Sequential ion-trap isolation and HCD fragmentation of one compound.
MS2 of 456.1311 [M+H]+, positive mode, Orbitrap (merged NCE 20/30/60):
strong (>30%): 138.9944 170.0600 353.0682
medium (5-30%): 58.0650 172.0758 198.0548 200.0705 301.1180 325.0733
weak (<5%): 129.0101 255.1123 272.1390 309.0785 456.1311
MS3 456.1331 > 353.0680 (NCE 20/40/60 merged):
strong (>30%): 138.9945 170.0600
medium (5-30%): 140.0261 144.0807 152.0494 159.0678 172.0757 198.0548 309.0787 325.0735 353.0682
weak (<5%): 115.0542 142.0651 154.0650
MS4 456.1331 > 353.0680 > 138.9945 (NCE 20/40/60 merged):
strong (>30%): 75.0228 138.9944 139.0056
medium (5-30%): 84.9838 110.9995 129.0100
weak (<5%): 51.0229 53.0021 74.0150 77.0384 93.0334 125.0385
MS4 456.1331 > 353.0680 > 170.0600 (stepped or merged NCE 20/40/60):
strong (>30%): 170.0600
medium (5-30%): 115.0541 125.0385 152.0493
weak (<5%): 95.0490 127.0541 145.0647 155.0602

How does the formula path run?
C23H23ClN3O5+ -(C4H9NO2)-> C19H14ClN2O3+ -(C12H10N2O2)-> C7H4ClO+
C23H23ClN3O5+ -(C4H9NO2)-> C19H14ClN2O3+ -(C8H6ClNO2)-> C11H8NO+
{"formula": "C23H22ClN3O5", "smiles": "CCC(NC(=O)C(Cc1cc(=O)[nH]c2ccccc12)NC(=O)c1ccc(Cl)cc1)C(=O)O"}
